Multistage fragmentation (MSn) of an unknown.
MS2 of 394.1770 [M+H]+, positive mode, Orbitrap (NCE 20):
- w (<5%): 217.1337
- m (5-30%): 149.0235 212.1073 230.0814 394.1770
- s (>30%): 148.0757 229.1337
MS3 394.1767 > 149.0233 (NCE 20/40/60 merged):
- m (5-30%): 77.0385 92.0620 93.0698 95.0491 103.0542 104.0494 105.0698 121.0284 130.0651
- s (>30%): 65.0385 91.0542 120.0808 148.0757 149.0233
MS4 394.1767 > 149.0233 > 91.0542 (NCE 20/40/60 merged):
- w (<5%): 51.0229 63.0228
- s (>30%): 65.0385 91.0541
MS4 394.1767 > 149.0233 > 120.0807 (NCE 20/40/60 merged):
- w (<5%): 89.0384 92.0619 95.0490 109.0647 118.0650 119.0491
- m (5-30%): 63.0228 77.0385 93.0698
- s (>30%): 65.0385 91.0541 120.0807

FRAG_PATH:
C22H24N3O4+ -(C14H19N3O)-> C8H5O3+
{"formula": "C22H23N3O4", "class": "Organoheterocyclic compounds > Piperidines > N-acylpiperidines", "smiles": "Cc1ccc2c(c1)C(=O)NC1(CCN(C(=O)c3ccc4c(c3)OCO4)CC1)N2C"}
